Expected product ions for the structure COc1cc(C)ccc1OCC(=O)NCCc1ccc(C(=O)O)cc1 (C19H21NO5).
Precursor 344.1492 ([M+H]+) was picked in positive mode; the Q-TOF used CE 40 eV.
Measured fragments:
{77.0392, 6},
{91.0548, 10},
{103.0548, 13},
{105.0700, 12},
{109.0653, 6},
{119.0491, 4},
{121.0652, 15},
{123.0444, 25},
{123.0811, 9},
{130.0653, 8},
{131.0495, 51},
{135.0444, 10},
{136.0524, 100},
{138.0678, 54},
{149.0604, 19},
{151.0758, 19}
Collision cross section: 178.2
